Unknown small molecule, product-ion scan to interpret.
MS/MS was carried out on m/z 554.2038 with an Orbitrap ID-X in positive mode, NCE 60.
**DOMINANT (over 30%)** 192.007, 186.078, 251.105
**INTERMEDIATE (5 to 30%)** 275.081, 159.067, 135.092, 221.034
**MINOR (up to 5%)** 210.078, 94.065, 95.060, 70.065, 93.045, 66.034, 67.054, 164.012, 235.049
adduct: [M+H]+
neutral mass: 553.1962
fragments: 275.081 C12H11F4N2O+; 192.007 C7H2F4NO+; 186.078 C9H8N5+
formula: C26H23F4N9O
rdbe: 18
class: Pyridines and derivatives / Pyridinecarboxylic acids and derivatives
groups: amide; tertiary amine; nitrile; pyridine; piperidine; pyrazole; pyrimidine
smiles: C(F)(F)(F)c1nccc(C(=O)N2CCC(N3CC(CC#N)(n4cc(-c5ncnc6[nH]ccc56)cn4)C3)CC2)c1F
name: Itacitinib
